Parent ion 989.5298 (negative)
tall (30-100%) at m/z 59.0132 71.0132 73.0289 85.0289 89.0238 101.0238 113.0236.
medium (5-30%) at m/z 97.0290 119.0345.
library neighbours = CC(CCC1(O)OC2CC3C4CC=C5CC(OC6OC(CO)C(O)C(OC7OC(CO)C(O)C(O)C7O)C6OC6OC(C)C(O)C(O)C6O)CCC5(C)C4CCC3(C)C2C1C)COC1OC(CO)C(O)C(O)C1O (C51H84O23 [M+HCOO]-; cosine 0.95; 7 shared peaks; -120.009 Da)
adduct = [M+HCOO]-
formula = C48H80O18
fragments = 101.0238 C4H5O3-; 89.0238 C3H5O3-; 85.0289 C4H5O2-; 71.0132 C3H3O2-; 59.0132 C2H3O2-
diagnostic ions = 113.0236 = hexuronic-acid or hexose ring fragment; 59.0132 = acetate or sugar cross-ring ion
smiles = CC1OC(OC2C(COC3OC(CO)C(O)C(O)C3O)OC(OC3CCC4(C)C(CCC5(C)C4CC=C4C6CC(C)(C)CCC6(CO)C(O)CC45C)C3(C)CO)C(O)C2O)C(O)C(O)C1O
name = Nepasaikosaponin k
instrument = Orbitrap ID-X
collision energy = NCE 60
